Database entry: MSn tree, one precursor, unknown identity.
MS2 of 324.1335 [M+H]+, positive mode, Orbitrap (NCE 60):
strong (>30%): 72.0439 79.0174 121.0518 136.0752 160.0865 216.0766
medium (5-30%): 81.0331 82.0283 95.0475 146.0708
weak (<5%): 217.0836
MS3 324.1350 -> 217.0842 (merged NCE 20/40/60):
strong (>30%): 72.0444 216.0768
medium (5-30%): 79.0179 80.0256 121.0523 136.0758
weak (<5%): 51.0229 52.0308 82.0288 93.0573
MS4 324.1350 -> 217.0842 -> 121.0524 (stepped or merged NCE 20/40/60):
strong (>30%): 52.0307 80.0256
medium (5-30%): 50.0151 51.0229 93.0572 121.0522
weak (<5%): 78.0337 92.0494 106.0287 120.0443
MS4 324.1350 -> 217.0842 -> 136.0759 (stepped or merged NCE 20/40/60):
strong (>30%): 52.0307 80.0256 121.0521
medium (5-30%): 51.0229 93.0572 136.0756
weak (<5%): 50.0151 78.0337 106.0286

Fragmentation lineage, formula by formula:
C18H18N3O3+ -(C7H7O)-> C11H11N3O2+
{"formula": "C18H17N3O3", "smiles": "Cc1ccccc1OCc1ccc(-c2nc(C#N)c(N(C)C)o2)o1"}
